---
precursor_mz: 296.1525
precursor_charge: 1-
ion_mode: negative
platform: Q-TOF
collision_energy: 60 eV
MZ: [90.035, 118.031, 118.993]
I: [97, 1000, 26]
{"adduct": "[M-H]-", "candidate_formulas": "C16H19N5O (+2.7 ppm), C11H19F4N5 (+7.1 ppm), C15H23NO5 (+7.2 ppm); 19 CHNOPSFCl formulas within 10 ppm", "formula": "C16H19N5O", "precursor_ion": "C16H18N5O-", "name": "2-{2-[2-(1H-1,2,4-triazol-3-yl)piperidin-1-yl]ethoxy}benzonitrile", "smiles": "C1(c2nc[nH]n2)CCCCN1CCOc1ccccc1C#N"}
